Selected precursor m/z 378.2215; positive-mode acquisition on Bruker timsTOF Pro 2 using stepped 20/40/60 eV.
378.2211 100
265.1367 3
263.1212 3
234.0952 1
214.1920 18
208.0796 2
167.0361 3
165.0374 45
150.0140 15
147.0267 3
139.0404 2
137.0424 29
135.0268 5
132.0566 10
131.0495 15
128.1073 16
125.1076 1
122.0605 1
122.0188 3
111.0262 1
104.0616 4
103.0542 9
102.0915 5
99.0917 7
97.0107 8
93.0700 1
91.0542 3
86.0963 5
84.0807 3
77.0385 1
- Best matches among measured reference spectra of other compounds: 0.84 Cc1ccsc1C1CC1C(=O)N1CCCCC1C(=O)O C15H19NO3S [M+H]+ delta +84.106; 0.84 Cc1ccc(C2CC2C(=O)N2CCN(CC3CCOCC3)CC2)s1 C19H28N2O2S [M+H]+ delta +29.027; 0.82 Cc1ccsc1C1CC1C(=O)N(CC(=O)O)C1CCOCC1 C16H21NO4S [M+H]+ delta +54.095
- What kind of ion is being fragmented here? [M+H]+
- Candidate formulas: C20H31N3O2S (+1.4 ppm), C13H28FN9OS (+5.5 ppm), C17H35N3O2S2 (-7.5 ppm), C15H29F2N7S (-8.2 ppm); 44 CHNOPSFCl formulas within 10 ppm
- Based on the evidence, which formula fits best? C20H31N3O2S
- Assign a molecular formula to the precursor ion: C20H32N3O2S+
- Fragment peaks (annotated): 214.1920 C11H24N3O+; 165.0374 C9H9OS+; 137.0424 C8H9S+
- Translate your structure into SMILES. CCN1CCOC(CN2CCN(C(=O)C3CC3c3sccc3C)CC2)C1
